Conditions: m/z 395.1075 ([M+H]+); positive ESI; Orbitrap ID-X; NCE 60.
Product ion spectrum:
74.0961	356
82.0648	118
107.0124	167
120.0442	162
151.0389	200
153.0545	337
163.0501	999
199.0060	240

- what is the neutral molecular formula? C18H19FN2O5S
- Canonical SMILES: O=S(=O)(c1ccc2c(c1)OCCO2)N1CCC(COc2ccc(F)cn2)C1
